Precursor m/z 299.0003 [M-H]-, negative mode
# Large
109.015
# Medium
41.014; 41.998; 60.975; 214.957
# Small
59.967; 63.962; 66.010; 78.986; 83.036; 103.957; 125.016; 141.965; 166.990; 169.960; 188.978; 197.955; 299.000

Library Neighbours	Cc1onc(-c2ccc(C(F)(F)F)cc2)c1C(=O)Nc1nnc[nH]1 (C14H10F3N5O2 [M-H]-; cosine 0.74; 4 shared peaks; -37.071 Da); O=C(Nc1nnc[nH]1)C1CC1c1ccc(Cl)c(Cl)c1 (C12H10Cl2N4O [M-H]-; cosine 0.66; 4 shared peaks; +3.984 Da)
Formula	C10H9ClN4O3S
Fragments	214.957 C8H4ClO3S-, 109.015 C3HN4O-, 41.998 CNO-
Diagnostic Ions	41.998 = cyanate
Smiles	O=C(CS(=O)(=O)c1ccc(Cl)cc1)Nc1ncn[nH]1
Instrument	Orbitrap ID-X, MSn scans merged into one pseudo-MS2
Collision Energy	NCE 20/30/40/60 merged
